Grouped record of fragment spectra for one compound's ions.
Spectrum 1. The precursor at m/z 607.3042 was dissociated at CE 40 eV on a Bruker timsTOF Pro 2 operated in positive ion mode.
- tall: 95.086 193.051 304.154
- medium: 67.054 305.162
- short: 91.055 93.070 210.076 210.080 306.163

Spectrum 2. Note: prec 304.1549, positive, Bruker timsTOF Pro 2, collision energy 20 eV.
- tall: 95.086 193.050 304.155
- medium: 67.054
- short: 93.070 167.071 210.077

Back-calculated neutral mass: 303.1485 from 607.3042 as [2M+H]+; 303.1476 from 304.1549 as [M+H]+.
1. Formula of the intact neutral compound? C17H21NO4
2. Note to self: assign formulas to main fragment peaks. from the [M+H]+ precursor, 210.077 C10H12NO4+; 193.050 C10H9O4+; 95.086 C7H11+; 93.070 C7H9+; 67.054 C5H7+
3. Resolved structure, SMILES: COc1cc(C(=O)NC(C2CC2)C2CC2)cc2c1OCCO2
